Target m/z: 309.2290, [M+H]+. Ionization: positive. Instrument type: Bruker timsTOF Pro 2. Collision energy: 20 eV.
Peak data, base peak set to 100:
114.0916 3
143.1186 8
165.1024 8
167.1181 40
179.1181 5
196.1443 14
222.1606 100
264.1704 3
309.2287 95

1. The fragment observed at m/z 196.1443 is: C10H18N3O+
2. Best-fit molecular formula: C16H28N4O2
3. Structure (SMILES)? CCn1ccnc1C1OCCC1CNC(C)CC(=O)N(C)C
4. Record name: 3-({[(2R,3S)-2-(1-ethyl-1H-imidazol-2-yl)oxolan-3-yl]methyl}amino)-N,N-dimethylbutanamide
